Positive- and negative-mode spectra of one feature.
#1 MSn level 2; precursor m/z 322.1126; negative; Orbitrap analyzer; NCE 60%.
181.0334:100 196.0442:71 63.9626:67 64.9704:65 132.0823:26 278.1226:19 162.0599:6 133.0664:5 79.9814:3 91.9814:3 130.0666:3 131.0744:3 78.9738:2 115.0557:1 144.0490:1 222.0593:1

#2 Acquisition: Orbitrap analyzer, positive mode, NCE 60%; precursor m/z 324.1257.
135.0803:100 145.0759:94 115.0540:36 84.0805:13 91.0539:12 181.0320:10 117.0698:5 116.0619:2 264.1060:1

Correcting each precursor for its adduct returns 323.1199 from 322.1126 as [M-H]-; 323.1184 from 324.1257 as [M+H]+.
Empirical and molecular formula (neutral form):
C16H21NO4S
Which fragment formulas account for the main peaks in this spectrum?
from the [M+H]+ precursor, 181.0320 C9H9O2S+, 117.0698 C9H9+, 115.0540 C9H7+, 91.0539 C7H7+, 84.0805 C5H10N+
Putative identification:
2-[1-(2,3-dihydro-1H-indene-5-sulfonyl)piperidin-2-yl]acetic acid
Connectivity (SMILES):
O=C(O)CC1CCCCN1S(=O)(=O)c1ccc2c(c1)CCC2
